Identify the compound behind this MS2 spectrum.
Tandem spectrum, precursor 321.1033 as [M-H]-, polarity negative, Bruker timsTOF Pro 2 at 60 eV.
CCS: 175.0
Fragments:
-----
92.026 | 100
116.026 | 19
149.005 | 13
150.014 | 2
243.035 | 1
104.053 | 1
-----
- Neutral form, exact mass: 322.1100
- Formula, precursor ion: C14H17N4O3S-
- Write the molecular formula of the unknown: C14H18N4O3S
- Sum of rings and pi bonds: 8
- Functional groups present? amide; methoxy; pyrrolidine; imidazole; thiazole
- Write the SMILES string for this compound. c1(-c2ncc[nH]2)nc(C(=O)N2CC(OC)CC2COC)cs1
